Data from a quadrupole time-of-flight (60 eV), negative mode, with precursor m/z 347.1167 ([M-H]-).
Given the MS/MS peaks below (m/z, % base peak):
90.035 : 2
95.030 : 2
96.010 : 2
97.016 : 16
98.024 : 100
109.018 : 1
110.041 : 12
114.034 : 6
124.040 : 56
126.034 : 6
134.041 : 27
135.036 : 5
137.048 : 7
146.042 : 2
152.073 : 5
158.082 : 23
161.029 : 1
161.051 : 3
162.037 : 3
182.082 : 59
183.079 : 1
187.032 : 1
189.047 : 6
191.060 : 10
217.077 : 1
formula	C16H17FN4O4
name	2-{1-[1-(4-fluorophenyl)-1H-1,2,3-triazol-4-yl]-N-(oxan-4-yl)formamido}acetic acid
smiles	O=C(O)CN(C(=O)c1cn(-c2ccc(F)cc2)nn1)C1CCOCC1
